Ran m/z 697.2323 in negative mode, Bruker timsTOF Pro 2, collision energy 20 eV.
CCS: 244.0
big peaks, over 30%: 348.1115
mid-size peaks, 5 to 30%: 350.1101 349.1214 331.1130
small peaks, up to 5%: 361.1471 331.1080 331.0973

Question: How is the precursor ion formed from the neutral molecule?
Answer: [2M-H]-
Question: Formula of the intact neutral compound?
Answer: C17H20ClN3O3
Question: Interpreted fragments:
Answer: 348.1115 C17H19ClN3O3-
Question: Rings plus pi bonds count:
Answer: 9
